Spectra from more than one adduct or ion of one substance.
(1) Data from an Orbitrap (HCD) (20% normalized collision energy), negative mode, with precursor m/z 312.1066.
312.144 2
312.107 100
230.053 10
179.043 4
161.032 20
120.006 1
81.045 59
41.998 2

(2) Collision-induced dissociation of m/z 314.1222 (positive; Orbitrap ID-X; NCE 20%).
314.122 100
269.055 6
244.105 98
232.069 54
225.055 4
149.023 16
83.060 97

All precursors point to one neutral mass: 313.1139 from 312.1066 as [M-H]-, 313.1149 from 314.1222 as [M+H]+.
1. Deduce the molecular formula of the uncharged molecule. C13H14F3N5O
2. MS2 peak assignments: from the [M-H]- precursor, 81.045 C4H5N2-
3. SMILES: Cc1nc(C(=O)NCCn2ccnc2C)cc(C(F)(F)F)n1
